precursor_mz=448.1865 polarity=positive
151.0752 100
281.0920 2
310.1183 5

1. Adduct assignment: [M+H]+
2. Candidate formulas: C25H25N3O5 (-0.4 ppm), C18H28ClF2N7S (+2.0 ppm), C13H28F2N7O6P (-3.2 ppm); 89 CHNOPSFCl formulas within 5 ppm
3. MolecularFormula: C25H25N3O5
4. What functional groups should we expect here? lactam, methoxy, urea, benzene ring
5. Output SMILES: CCN1C(=O)c2cc(NC(=O)NCc3ccc(OC)c(OC)c3)ccc2Oc2ccccc21
6. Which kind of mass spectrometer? Orbitrap ID-X
7. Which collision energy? NCE 15
